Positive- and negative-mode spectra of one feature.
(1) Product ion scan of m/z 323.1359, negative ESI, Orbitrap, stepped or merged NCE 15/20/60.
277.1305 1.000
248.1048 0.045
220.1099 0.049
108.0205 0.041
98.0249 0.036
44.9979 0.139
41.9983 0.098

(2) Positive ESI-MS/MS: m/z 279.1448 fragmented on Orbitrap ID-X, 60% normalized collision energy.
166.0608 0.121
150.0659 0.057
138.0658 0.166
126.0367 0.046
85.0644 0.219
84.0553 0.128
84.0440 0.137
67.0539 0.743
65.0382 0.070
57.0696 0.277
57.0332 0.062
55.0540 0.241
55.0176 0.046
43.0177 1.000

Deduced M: 278.1377 from 323.1359 as [M+HCOO]-, 278.1375 from 279.1448 as [M+H]+.
Empirical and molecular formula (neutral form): C13H18N4O3. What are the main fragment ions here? from the [M+H]+ precursor, 85.0644 C5H9O+, 67.0539 C5H7+, 57.0696 C4H9+, 55.0540 C4H7+, 43.0177 C2H3O+. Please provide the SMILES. O=C1CC(C(=O)Nc2cnn(CC3CCCO3)c2)CN1.
